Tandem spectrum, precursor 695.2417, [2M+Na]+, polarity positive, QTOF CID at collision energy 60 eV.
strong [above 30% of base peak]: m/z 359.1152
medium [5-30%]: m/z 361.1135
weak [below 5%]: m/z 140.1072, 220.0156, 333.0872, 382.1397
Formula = C15H20N4O3S
Smiles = O=C(NCCN1CCCCCC1=O)c1cnc2n(c1=O)CCS2
